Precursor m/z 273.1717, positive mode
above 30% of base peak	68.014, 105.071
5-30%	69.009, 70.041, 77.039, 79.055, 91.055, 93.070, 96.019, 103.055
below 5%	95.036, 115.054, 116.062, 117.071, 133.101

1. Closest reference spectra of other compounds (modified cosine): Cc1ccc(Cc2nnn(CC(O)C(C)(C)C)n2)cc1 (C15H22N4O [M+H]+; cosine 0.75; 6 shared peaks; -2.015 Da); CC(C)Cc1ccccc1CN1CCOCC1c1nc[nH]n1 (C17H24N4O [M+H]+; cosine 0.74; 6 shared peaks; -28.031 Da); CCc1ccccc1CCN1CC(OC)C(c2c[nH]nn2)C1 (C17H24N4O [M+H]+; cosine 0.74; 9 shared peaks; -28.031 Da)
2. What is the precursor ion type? [M+H]+
3. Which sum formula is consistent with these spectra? C15H20N4O
4. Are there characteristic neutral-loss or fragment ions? 77.039 = phenyl
5. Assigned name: 1-ethyl-N-[2-(3-methylphenyl)propan-2-yl]-1H-1,2,3-triazole-5-carboxamide
6. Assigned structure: CCn1nncc1C(=O)NC(C)(C)c1cccc(C)c1
7. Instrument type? Bruker timsTOF Pro 2
8. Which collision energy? 60 eV
9. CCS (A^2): 171.3
